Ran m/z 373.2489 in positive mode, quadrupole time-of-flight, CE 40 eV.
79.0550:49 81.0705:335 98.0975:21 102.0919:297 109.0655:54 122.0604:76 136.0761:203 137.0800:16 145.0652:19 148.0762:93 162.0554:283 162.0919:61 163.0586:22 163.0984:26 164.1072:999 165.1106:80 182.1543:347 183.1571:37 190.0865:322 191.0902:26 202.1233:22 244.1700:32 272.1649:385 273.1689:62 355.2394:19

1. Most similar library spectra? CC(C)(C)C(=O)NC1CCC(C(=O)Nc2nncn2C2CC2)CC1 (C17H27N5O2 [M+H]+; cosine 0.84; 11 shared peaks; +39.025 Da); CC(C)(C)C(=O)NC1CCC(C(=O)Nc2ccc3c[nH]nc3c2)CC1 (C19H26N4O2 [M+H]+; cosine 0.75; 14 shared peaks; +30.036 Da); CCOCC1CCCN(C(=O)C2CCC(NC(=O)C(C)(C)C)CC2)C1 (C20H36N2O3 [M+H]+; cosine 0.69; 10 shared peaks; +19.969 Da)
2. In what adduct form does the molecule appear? [M+H]+
3. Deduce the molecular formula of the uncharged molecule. C22H32N2O3
4. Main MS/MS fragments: 272.1649 C17H22NO2+, 182.1543 C11H20NO+, 164.1072 C10H14NO+
5. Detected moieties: amide; phenol; benzene ring
6. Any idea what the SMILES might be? CC1CCN(C(=O)C2CCC(NC(=O)C(C)(C)C)CC2)c2c(O)cccc21
